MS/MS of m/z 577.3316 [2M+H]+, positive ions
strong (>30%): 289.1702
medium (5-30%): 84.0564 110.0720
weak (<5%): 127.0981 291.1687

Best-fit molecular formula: C12H24N4O2S. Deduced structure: CC(NS(=O)(=O)CC(C)C(C)(C)C)c1nncn1C. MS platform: Bruker timsTOF Pro 2. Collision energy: stepped 20/40/60 eV. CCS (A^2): 235.7.
